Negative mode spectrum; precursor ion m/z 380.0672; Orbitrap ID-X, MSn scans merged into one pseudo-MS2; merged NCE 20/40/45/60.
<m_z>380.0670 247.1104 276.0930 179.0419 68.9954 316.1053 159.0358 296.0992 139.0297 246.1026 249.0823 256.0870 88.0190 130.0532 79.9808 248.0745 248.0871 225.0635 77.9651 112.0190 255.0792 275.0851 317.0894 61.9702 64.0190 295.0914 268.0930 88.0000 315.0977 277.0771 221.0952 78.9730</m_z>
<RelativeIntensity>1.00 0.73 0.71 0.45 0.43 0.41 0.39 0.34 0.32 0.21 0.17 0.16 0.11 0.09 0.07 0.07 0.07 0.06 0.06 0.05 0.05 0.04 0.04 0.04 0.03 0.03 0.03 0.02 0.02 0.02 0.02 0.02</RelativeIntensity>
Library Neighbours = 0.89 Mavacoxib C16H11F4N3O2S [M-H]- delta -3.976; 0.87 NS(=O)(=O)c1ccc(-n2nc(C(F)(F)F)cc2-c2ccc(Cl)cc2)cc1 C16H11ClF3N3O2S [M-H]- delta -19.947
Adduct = [M-H]-
Formula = C17H14F3N3O2S
Fragments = 225.0635 C11H8F3N2-, 79.9808 H2NO2S-, 77.9651 NO2S-, 68.9954 CF3-, 61.9702 NOS-
Smiles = c1cc(-c2cc(C(F)(F)F)nn2-c2ccc(S(N)(=O)=O)cc2)ccc1C
Name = celecoxib
